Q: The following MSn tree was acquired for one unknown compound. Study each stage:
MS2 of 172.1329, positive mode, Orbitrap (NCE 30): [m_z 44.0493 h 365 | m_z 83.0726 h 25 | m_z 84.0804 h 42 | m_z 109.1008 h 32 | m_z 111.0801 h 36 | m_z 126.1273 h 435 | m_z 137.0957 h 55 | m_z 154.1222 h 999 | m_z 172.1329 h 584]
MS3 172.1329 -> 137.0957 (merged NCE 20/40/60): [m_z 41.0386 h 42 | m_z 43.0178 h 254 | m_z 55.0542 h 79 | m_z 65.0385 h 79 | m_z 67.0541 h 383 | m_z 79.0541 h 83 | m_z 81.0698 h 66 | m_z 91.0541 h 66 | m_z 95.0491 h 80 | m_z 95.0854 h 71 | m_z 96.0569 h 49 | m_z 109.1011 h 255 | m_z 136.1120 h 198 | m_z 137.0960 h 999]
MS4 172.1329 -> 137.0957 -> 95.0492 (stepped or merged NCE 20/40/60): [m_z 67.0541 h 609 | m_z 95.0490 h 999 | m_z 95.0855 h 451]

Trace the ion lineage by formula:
C9H18NO2+ -(H5NO)-> C9H13O+ -(C3H6)-> C6H7O+
How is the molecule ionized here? [M+H]+
Give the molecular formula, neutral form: C9H17NO2
Propose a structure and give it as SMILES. CC(C)(C(=O)O)C1CCCNC1
